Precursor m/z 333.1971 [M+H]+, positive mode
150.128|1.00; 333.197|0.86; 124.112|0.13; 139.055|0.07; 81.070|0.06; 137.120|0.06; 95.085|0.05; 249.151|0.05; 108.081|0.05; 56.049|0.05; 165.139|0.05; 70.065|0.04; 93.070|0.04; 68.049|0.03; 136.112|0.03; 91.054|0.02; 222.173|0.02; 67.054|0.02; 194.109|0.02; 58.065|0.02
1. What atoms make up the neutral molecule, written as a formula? C19H25FN2O2
2. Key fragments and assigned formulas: 150.128 C10H16N+, 139.055 C8H8FO+, 137.120 C9H15N+, 124.112 C8H14N+, 81.070 C6H9+
3. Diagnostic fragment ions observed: 70.065 = pyrrolinium (proline/pyrrolidine immonium)
4. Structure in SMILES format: CC(Oc1ccccc1F)C(=O)N1CC(N2CC3CCCC3C2)C1
5. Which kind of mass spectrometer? Orbitrap ID-X
6. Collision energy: NCE 20/30/60 merged
